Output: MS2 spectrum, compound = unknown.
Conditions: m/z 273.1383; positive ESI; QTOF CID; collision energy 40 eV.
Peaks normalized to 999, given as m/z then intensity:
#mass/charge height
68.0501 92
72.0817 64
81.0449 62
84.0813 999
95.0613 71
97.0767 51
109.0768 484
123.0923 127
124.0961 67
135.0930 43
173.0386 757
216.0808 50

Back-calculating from [M+H]+, 273.1383 - 1.0073 yields a neutral mass of 272.1310 Da.
Formula: C11H20N4O2S, +1.2 ppm, RDBE 4 (one of 17 candidates at 10 ppm).
Peak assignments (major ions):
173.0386 C6H9N2O2S+, loss of C5H12N2
109.0768 C6H9N2+, loss of C5H12N2O2S
95.0613 C5H7N2+, loss of C6H14N2O2S
84.0813 C5H10N+, loss of C6H11N3O2S
68.0501 C4H6N+, loss of C7H15N3O2S
Possible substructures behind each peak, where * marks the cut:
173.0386 *S(=O)(=O)c1cn(CC)c(C)n1
109.0768 *c1cn(CC)c(C)n1
84.0813 *CC(C*)N(C)C
Pretty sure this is CCn1cc(S(=O)(=O)N2CC(N(C)C)C2)nc1C - formula checks out as C11H20N4O2S.
